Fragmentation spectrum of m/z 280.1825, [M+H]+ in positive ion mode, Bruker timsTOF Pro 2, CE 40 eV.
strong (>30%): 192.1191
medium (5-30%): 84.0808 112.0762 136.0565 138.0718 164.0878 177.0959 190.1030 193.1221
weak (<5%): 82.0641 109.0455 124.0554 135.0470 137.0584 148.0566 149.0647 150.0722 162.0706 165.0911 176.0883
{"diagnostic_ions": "109.0455 = fluorobenzyl; 84.0808 = tetrahydropyridinium (piperidine type)", "formula": "C15H22FN3O", "rdbe": "6", "smiles": "Cc1cc(F)ccc1N1CCCC(NC(=O)C(C)N)C1", "name": "2-amino-N-[1-(4-fluoro-2-methylphenyl)piperidin-3-yl]propanamide"}
